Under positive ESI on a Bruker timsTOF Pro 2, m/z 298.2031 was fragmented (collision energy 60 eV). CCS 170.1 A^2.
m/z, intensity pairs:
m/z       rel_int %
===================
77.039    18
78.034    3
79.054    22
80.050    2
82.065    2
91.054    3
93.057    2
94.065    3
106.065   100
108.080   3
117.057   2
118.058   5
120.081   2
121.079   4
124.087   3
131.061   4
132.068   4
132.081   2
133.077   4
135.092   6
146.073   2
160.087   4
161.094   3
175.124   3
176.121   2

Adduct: [M+H]+
Neutral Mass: 297.1953
Precursor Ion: C17H24N5+
Fragments: 135.092 C8H11N2+, 133.077 C8H9N2+, 132.068 C8H8N2+, 106.065 C7H8N+, 77.039 C6H5+
Formula: C17H23N5
Rdbe: 9
Groups: tertiary amine, aniline nitrogen, pyridine, pyrrolidine
Smiles: Cc1cccnc1CN1CCCC1c1ccc(N(C)C)nn1
